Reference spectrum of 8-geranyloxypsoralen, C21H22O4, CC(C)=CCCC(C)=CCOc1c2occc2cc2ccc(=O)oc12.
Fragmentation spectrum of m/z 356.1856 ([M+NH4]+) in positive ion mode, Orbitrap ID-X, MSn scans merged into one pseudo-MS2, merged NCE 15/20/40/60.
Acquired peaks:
30-100%: 81.070 [C6H9+]; 91.054; 95.085; 137.132 [C10H17+]; 147.044; 203.034 [C11H7O4+]
5-30%: 41.039 [C3H5+]; 55.054 [C4H7+]; 57.070 [C4H9+]; 65.038 [C5H5+]; 67.054 [C5H7+]; 79.054 [C6H7+]; 129.033; 131.049; 175.039 [C10H7O3+]; 243.065 [C14H11O4+]
0-5%: 53.039 [C4H5+]; 69.070 [C5H9+]; 93.070; 229.050
